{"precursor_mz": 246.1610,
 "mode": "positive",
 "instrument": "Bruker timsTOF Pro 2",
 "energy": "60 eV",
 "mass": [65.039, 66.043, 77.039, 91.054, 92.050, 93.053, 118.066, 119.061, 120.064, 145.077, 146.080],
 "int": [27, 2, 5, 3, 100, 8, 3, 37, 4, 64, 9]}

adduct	[M+H]+
precursor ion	C14H20N3O+
fragments	145.077 C9H9N2+, 119.061 C7H7N2+, 92.050 C6H6N+, 77.039 C6H5+, 65.039 C5H5+
diagnostic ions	77.039 = phenyl
formula	C14H19N3O
rdbe	7
groups	amide; benzene ring; imidazole
smiles	C(CCC)C(=O)NC(C)c1nc2ccccc2[nH]1
